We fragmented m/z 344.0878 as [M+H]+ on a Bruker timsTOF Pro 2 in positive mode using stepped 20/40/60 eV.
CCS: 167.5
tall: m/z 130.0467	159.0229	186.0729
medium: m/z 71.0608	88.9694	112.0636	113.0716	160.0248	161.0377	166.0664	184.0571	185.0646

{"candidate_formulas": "C14H15F2N3O3S (+0.9 ppm), C9H19ClN5O5P (-2.1 ppm), C15H16F2NO4P (+5.9 ppm), C22H14FNS (-7.5 ppm); 92 CHNOPSFCl formulas within 10 ppm", "formula": "C14H15F2N3O3S", "fragments": "186.0729 C9H10F2NO+, 184.0571 C9H8F2NO+, 130.0467 C6H6F2N+", "smiles": "CCc1noc(CS(=O)C(C)C(=O)Nc2c(F)cccc2F)n1"}
